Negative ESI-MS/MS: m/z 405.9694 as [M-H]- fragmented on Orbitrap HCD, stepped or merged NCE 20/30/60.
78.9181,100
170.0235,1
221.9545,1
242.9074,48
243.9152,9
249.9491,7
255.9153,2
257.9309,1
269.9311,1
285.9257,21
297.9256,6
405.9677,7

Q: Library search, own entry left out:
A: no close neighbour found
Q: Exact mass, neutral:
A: 406.9771
Q: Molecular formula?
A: C14H15BrClNO6
Q: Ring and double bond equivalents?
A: 7
Q: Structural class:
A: Organooxygen compounds / Carbohydrates and carbohydrate conjugates
Q: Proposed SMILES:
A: OCC1OC(Oc2c[nH]c3ccc(Br)c(Cl)c23)C(O)C(O)C1O
Q: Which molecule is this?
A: X-Gal
